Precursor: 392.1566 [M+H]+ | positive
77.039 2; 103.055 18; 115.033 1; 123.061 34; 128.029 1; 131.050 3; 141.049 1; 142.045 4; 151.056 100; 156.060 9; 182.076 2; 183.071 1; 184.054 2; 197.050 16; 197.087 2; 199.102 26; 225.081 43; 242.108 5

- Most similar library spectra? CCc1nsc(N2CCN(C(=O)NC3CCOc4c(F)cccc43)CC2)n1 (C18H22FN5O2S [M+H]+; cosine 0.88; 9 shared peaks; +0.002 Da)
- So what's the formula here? C18H22FN5O2S
- Predicted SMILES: Cc1nsc(N2CCCN(C(=O)NC3CCOc4c(F)cccc43)CC2)n1
- Instrument: Bruker timsTOF Pro 2
- Collision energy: 40 eV
- CCS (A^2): 183.4
